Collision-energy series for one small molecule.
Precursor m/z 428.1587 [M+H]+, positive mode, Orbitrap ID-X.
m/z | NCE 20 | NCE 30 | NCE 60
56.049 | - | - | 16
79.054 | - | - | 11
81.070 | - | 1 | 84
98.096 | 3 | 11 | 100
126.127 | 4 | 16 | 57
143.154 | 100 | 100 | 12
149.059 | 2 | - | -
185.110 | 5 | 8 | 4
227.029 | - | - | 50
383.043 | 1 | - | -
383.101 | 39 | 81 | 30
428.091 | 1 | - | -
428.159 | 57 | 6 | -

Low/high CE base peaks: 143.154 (C8H19N2+) / 98.096 (C6H12N+).
formula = C18H23F6N3S
name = 1-(3,5-Bis(trifluoromethyl)benzyl)-3-((1S,2S)-2-(dimethylamino)cyclohexyl)thiourea
smiles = CN(C)C1CCCCC1NC(=S)NCc1cc(C(F)(F)F)cc(C(F)(F)F)c1
